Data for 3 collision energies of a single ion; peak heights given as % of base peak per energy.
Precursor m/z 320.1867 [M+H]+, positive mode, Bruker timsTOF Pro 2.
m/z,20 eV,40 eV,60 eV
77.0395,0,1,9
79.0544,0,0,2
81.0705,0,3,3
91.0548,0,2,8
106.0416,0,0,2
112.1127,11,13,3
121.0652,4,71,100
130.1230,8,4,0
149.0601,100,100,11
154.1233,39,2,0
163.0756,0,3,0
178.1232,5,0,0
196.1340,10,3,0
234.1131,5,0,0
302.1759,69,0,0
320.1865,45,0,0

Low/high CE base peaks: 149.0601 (C9H9O2+) / 121.0652 (C8H9O+).
1. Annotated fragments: 302.1759 C18H24NO3+; 154.1233 C9H16NO+; 149.0601 C9H9O2+; 121.0652 C8H9O+; 112.1127 C7H14N+
2. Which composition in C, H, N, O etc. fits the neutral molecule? C18H25NO4
3. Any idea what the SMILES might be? COc1ccc2c(c1)OCC2CC(=O)N(C)CC1CCCC1O
